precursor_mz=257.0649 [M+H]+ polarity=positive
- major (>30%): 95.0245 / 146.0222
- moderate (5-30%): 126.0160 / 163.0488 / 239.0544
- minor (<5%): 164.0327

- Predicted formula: C10H7F3N4O
- Major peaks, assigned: 163.0488 C6H6F3N2+; 146.0222 C6H3F3N+; 95.0245 C4H3N2O+
- Ring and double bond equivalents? 8
- Substructure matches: amide; pyridine; pyrazole; trifluoromethyl
- Which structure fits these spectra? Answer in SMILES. O=C(Nc1cc(C(F)(F)F)ccn1)c1cc[nH]n1
- Any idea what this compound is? N-[4-(trifluoromethyl)pyridin-2-yl]-1H-pyrazole-3-carboxamide
- Instrument: Bruker timsTOF Pro 2
- Which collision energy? 40 eV
- CCS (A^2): 148.0
